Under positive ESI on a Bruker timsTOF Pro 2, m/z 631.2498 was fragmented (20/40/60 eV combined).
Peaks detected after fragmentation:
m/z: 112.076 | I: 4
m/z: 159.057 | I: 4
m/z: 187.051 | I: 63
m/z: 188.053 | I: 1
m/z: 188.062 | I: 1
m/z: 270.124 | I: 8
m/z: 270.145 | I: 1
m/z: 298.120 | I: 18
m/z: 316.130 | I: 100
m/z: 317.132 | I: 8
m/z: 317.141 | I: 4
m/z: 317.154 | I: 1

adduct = [2M+H]+
neutral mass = 315.1219
formula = C16H17N3O4
fragments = 316.130 C16H18N3O4+; 298.120 C16H16N3O3+; 270.124 C15H16N3O2+; 187.051 C10H7N2O2+; 112.076 C6H10NO+
smiles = Cc1nc(-c2cccc(C(=O)N3CCCC(C(=O)O)C3)c2)no1
name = 1-[3-(5-methyl-1,2,4-oxadiazol-3-yl)benzoyl]piperidine-3-carboxylic acid
